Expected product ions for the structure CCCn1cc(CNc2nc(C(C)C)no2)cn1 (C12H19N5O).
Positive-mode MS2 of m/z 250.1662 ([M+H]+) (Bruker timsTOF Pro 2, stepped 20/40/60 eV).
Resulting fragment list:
strong (>30%): 81.046 123.092
medium (5-30%): 124.051 166.098
weak (<5%): 69.009 111.056 111.092 250.167
CCS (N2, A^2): 165.2
